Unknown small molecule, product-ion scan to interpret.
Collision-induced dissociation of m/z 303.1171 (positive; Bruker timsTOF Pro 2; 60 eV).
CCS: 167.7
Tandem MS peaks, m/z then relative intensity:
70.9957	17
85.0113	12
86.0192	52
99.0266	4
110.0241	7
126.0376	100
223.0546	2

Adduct [M+H]+ -> M = 303.1171 - 1.0073 = 302.1098 Da
Formula: C16H18N2O2S, +3.1 ppm, RDBE 9 (one of 48 candidates at 10 ppm).
Consistent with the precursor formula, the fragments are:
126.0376 C6H8NS+, loss of C10H11NO2
110.0241 C5H4NO2+, loss of C11H15NS
Fragments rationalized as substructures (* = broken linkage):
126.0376 *Cc1nc(C)c(C)s1
Output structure Cc1nc(CN2C(=O)C3C4C=CC(CC4)C3C2=O)sc1C, formula C16H18N2O2S.
